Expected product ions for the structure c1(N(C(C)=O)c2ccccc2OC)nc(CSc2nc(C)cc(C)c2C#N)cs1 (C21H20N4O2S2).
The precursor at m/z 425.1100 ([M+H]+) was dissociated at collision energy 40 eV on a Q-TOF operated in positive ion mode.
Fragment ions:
100.0223 3 C4H6NS+
107.0500 5 C7H7O+
128.0173 6
186.0793 4
188.0403 2 C10H8N2S+
204.0360 15 C10H8N2OS+
219.0595 100 C11H11N2OS+
221.0565 6
261.0694 4 C13H13N2O2S+
Ion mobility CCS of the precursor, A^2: 194.9
